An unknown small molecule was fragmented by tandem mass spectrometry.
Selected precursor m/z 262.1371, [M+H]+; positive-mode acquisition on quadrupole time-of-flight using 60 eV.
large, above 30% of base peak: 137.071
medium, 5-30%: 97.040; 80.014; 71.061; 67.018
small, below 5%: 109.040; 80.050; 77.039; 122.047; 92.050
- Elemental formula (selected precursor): C11H18F2N3O2+
- Dominant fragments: 137.071 C7H9N2O+
- Which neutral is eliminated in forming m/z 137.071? C4H9F2NO
- What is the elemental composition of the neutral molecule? C11H17F2N3O2
- How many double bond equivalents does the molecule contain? 4
- Structure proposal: c1(CNCC(C)(O)C(F)F)cc2n(n1)CCCO2
- Which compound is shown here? 1,1-difluoro-2-methyl-3-[({5H,6H,7H-pyrazolo[3,2-b][1,3]oxazin-2-yl}methyl)amino]propan-2-ol
